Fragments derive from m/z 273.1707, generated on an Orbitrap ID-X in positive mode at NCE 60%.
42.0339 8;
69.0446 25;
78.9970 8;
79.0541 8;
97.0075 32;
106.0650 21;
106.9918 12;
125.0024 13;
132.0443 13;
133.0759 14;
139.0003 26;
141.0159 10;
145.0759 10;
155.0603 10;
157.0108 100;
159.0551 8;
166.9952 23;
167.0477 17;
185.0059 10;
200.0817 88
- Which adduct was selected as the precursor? [M+H]+
- Possible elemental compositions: C15H28S2 (+0.7 ppm), C15H20N4O (-1.1 ppm), C14H24O5 (+3.9 ppm), C8H17FN10 (+4.6 ppm); 6 CHNOPSFCl formulas within 5 ppm
- Formula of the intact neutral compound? C15H20N4O
- Deduce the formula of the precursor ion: C15H21N4O+
- Which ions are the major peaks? 200.0817 C11H10N3O+, 167.0477 C10H5N3+, 155.0603 C10H7N2+, 145.0759 C9H9N2+, 69.0446 C3H5N2+
- Rings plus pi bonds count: 8
